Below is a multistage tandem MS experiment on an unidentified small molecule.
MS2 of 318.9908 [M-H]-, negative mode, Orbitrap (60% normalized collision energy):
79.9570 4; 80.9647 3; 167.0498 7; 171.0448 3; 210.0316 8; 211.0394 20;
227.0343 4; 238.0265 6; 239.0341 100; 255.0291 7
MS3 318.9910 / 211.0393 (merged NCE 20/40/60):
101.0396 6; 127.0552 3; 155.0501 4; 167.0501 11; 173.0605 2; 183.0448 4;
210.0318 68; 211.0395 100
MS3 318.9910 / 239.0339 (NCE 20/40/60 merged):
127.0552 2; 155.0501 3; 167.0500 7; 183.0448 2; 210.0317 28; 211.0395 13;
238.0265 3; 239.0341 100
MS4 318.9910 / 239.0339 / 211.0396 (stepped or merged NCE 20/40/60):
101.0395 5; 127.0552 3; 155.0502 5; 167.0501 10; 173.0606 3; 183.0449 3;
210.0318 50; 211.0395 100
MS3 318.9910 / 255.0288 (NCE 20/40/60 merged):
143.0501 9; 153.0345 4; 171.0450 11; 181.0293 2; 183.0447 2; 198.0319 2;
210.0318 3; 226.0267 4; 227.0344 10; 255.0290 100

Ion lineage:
C14H7O7S-, minus CO4S gives C13H7O3-
C14H7O7S-, minus O3S gives C14H7O4-, minus CO gives C13H7O3-
MolecularFormula:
C14H8O7S
Suggested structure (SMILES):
O=C1c2ccccc2C(=O)c2c1cc(S(=O)(=O)O)c(O)c2O
What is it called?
3-Alizarinsulfonic acid
